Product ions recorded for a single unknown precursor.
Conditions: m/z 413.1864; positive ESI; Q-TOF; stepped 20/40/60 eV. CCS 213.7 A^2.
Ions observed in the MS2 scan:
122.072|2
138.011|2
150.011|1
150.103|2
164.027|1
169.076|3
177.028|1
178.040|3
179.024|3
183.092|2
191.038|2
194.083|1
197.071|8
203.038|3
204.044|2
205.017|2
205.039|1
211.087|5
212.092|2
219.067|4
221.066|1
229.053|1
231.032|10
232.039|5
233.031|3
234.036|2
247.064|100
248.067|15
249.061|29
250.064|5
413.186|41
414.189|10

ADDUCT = [M+H]+
FORMULA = C21H25ClN6O
SMILES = CC(C)c1c(C(=O)NCc2nnc(C3CCC3)n2C)cnn1-c1ccc(Cl)cc1
